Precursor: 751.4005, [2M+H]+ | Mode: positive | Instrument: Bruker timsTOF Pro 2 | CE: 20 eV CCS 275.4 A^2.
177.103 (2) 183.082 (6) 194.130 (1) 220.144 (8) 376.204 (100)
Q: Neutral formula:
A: C20H26FN3O3
Q: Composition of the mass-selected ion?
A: C40H53F2N6O6+
Q: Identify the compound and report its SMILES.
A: COc1cc(F)c(C(C)NC(=O)c2cnn(C3CCCC3)c2C)cc1OC
